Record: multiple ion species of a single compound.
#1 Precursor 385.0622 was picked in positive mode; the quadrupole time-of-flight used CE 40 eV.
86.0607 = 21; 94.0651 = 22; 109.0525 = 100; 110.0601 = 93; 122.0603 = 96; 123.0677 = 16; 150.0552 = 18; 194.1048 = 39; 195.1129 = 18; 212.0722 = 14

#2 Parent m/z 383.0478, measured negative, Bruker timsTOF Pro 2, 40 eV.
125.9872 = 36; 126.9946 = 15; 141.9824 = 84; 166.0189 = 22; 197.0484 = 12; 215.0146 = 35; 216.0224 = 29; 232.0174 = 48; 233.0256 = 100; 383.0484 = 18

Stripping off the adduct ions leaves 384.0549 from 385.0622 as [M+H]+; 384.0551 from 383.0478 as [M-H]-.
Molecular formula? C16H17ClN2O5S
Annotate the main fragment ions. from the [M+H]+ precursor, 195.1129 C10H15N2O2+; 122.0603 C7H8NO+; 110.0601 C6H8NO+; 94.0651 C6H8N+; 86.0607 C4H8NO+
Compound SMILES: CCNC(=O)COc1cccc(NS(=O)(=O)c2cccc(Cl)c2O)c1
